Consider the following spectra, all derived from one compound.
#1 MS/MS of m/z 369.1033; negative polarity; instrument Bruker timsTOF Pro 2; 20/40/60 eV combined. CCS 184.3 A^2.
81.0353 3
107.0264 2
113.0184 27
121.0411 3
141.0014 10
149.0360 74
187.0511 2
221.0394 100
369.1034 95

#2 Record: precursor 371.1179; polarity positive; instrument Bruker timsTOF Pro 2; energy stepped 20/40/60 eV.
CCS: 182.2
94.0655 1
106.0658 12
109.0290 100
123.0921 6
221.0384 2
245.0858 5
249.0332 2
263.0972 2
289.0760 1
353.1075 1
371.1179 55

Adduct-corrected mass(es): 370.1106 from 369.1033 as [M-H]-; 370.1106 from 371.1179 as [M+H]+.
Formula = C18H18N4O3S
Fragments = from the [M+H]+ precursor, 245.0858 C12H13N4S+; 123.0921 C7H11N2+; 109.0290 C6H5O2+; 106.0658 C7H8N+
Smiles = o1ccc(C(=O)Nc2nc(CC(=O)NCCc3cccnc3)cs2)c1C
